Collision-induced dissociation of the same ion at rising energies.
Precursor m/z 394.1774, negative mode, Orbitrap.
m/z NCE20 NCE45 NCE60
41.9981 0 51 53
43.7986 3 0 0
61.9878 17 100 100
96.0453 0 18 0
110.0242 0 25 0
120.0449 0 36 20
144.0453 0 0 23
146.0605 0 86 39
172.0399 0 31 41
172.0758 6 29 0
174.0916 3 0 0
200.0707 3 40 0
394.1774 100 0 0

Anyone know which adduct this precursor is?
[M-H]-
Key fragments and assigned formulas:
200.0707 C12H10NO2-, 172.0758 C11H10NO-, 172.0399 C10H6NO2-, 146.0605 C9H8NO-, 144.0453 C9H6NO-, 120.0449 C7H6NO-, 110.0242 C5H4NO2-, 96.0453 C5H6NO-
Based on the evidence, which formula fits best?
C22H25N3O4
Proposed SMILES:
O=C(NC1CCN(C(=O)c2ccoc2)CC1)C1CCCN1C(=O)c1ccccc1
